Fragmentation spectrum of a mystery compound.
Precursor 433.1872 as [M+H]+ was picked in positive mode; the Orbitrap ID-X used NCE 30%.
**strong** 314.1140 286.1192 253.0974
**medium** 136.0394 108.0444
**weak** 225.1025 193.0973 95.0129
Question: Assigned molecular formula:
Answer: C24H24N4O4
Question: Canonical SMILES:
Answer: O=C(c1ccco1)N1CCN(C(=O)c2cccn2CC(=O)N2CCc3ccccc32)CC1
